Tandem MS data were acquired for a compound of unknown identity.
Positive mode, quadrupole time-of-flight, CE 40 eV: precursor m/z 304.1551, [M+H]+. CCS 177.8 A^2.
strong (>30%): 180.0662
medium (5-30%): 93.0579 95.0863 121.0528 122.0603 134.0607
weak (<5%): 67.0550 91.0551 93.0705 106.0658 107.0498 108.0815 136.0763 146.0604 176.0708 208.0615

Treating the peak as [M+H]+ leaves a neutral of 304.1551 - 1.0073 = 303.1478 Da.
Candidates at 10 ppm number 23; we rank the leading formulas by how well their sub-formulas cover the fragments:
C17H21NO4 +2.5 ppm, 97%
C11H22N5O3P +5.9 ppm, 97%
C10H18FN7O3 +7.6 ppm, 97%
Fragment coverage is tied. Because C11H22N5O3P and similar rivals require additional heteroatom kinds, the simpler C17H21NO4 is chosen (+2.5 ppm; RDBE 8).
Fragment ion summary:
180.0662 C9H10NO3+, loss of C8H12O
134.0607 C8H8NO+, loss of C9H14O3
122.0603 C7H8NO+, loss of C10H14O3
121.0528 C7H7NO+, loss of C10H15O3
108.0815 C7H10N+, loss of C10H12O4
95.0863 C7H11+, loss of C10H11NO4
93.0579 C6H7N+, loss of C11H15O4
Fragmentation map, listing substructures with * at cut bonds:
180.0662 *Nc1ccc(OCC(=O)O)cc1C
122.0603 *Nc1ccc(O*)cc1C
121.0528 *Nc1ccc(O*)cc1C
108.0815 *Nc1ccc(*)cc1C
In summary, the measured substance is Cc1cc(OCC(=O)O)ccc1NC(=O)C1CCC=CCC1, of composition C17H21NO4.
